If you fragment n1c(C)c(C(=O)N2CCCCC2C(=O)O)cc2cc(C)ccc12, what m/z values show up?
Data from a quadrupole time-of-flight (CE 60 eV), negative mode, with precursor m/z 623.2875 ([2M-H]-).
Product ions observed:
# Dominant
267.1505 [C17H19N2O-]
# Intermediate
311.1400 [C18H19N2O3-],156.0826 [C11H10N-],265.1340 [C17H17N2O-]
# Minor
239.1552 [C16H19N2-],251.1171 [C16H15N2O-]
